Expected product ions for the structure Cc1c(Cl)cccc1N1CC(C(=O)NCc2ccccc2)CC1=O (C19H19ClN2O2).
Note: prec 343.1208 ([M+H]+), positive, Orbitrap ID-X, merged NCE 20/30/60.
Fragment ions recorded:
M/Z          Intensity    label
--------------------------------------
91.0541      46           C7H7+
118.0649     2            C8H8N+
119.0728     2            C8H9N+
125.0152     3            C7H6Cl+
154.0417     100          C8H9ClN+
190.0864     20           C11H12NO2+
343.1209     32           C19H20ClN2O2+
